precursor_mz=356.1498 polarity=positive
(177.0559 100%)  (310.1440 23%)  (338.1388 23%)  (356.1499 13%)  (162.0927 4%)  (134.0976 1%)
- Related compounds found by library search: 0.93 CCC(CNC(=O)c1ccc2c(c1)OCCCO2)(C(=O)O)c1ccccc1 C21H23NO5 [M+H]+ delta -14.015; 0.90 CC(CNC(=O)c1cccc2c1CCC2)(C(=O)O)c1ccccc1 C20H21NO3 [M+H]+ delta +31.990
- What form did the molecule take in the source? [M+H]+
- Formula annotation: C20H21NO5
- MS2 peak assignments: 338.1388 C20H20NO4+, 310.1440 C19H20NO3+, 177.0559 C10H9O3+
- Tentative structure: CC(CNC(=O)c1ccc2c(c1)OCCCO2)(C(=O)O)c1ccccc1
- Compound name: 3-[(3,4-dihydro-2H-1,5-benzodioxepin-7-yl)formamido]-2-methyl-2-phenylpropanoic acid
- Instrument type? Bruker timsTOF Pro 2
- Which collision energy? 20 eV
- CCS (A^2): 184.5
